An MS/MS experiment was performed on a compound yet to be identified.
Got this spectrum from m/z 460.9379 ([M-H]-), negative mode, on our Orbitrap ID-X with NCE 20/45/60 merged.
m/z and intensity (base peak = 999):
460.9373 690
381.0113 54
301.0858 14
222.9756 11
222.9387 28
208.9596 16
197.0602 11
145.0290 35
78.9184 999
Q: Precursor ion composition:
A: C20H15Br2O3-
Q: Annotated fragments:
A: 381.0113 C20H14BrO3-, 145.0290 C9H5O2-, 78.9184 Br-
Q: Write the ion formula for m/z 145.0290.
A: C9H5O2-
Q: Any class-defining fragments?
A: 78.9184 = bromide
Q: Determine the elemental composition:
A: C20H16Br2O3
Q: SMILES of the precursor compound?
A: O=C1C(=Cc2ccc(O)c(Br)c2)CCCC1=Cc1ccc(O)c(Br)c1
Q: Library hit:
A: Histone Acetyltransferase Inhibitor II
